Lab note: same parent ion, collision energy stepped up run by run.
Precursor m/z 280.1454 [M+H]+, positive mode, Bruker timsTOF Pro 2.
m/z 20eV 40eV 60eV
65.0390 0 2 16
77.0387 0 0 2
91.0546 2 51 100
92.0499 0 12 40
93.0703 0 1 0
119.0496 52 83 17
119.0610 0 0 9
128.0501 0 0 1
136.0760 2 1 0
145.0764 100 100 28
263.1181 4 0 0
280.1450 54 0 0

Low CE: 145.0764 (C9H9N2+) most intense. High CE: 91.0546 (C7H7+) most intense.
fragments	145.0764 C9H9N2+, 119.0496 C8H7O+, 92.0499 C6H6N+, 91.0546 C7H7+
formula	C17H17N3O
smiles	Cc1ccc(C(=O)NC(C)c2nc3ccccc3[nH]2)cc1
